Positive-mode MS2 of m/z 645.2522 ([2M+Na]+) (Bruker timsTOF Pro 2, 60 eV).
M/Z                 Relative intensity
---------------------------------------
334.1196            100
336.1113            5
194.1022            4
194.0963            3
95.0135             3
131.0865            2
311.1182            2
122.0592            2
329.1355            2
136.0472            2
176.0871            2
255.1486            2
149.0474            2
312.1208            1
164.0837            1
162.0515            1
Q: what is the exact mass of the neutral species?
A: 311.1304
Q: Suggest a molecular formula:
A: C14H21N3O3S
Q: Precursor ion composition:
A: C28H42N6NaO6S2+
Q: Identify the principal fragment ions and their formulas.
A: 334.1196 C14H21N3NaO3S+
Q: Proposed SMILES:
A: CC1CCCCN1C(=O)c1ccc(CNS(N)(=O)=O)cc1
